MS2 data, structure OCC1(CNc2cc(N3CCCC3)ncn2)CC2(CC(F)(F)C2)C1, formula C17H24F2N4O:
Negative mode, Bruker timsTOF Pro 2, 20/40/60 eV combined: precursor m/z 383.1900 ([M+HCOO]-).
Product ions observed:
Small peaks: 159.0619,267.1597 [C16H19N4-],383.1898 | Mid-size peaks: 297.1718 [C17H21N4O-],317.1801 | Big peaks: 163.0988 [C8H11N4-],337.1851 [C17H23F2N4O-]
